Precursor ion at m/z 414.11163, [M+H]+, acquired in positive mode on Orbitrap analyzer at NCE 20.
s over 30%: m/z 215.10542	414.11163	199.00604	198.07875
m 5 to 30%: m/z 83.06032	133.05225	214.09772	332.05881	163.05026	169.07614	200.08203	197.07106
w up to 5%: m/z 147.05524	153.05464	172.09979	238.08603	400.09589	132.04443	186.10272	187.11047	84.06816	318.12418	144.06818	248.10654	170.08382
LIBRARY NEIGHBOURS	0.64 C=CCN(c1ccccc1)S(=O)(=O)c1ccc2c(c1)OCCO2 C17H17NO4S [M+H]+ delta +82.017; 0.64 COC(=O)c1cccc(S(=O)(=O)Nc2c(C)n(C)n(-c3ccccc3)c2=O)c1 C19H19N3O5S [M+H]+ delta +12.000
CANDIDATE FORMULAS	C15H17ClF5N5O (+0.4 ppm), C20H19N3O5S (-0.5 ppm), C15H18Cl2FN9 (-0.7 ppm), C16H22ClF2NO7 (-2.3 ppm), C14H22Cl2FN5O4 (+2.6 ppm); 99 CHNOPSFCl formulas within 5 ppm
FORMULA	C20H19N3O5S
SMILES	O=S(=O)(Nc1ccccc1Cc1nc(C2CC2)no1)c1ccc(C(=O)OC)cc1
